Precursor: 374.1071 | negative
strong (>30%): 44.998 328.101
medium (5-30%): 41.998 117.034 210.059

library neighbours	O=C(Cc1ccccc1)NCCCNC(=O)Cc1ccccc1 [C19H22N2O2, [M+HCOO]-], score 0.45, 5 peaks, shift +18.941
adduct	[M+HCOO]-
formula	C18H19NO3S
neutral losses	CH2O2 (formic acid from the adduct) to 328.101
diagnostic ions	41.998 = cyanate
smiles	O=C(NCCC(CCO)c1cccs1)c1cc2ccccc2o1
instrument	Orbitrap ID-X
collision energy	NCE 15/20/60 merged
